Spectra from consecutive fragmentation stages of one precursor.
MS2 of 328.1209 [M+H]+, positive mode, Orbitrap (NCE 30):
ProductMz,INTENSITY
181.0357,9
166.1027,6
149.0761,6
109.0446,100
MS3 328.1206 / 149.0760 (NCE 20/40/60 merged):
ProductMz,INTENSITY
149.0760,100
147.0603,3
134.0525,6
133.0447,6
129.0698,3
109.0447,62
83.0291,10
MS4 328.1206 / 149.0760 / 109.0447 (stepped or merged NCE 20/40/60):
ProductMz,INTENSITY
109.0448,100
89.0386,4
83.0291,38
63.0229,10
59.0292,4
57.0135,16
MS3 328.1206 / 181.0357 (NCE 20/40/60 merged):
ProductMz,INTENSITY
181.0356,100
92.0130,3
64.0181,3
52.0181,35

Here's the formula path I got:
C16H15FN5O2+, minus C6H5N5O2 gives C10H10F+, minus C3H4 gives C7H6F+
1. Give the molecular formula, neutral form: C16H14FN5O2
2. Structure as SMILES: O=C(c1[nH]nc2c(=O)[nH]cnc12)N(Cc1ccccc1F)C1CC1
